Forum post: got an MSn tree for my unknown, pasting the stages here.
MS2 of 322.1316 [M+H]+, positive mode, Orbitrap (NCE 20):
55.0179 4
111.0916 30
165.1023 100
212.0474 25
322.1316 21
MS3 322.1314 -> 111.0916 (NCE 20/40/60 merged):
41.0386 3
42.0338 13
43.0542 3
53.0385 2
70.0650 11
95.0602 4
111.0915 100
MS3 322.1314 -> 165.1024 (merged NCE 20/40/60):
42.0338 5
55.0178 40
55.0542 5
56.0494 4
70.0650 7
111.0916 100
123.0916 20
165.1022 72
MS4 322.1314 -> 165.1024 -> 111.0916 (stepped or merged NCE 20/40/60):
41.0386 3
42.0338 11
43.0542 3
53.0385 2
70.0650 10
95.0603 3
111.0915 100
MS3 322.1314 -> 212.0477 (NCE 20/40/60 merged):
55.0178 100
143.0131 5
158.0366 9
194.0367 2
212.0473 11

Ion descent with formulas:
C16H21ClN3O2+ -(C10H10ClNO2)-> C6H11N2+
C16H21ClN3O2+ -(C7H8ClNO)-> C9H13N2O+ -(C3H2O)-> C6H11N2+
C16H21ClN3O2+ -(C6H10N2)-> C10H11ClNO2+
1. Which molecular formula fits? C16H20ClN3O2
2. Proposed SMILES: COc1ccc(Cl)cc1NC(=O)CCn1nc(C)c(C)c1C
3. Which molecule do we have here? N-(5-chloro-2-methoxyphenyl)-3-(3,4,5-trimethyl-1H-pyrazol-1-yl)propanamide
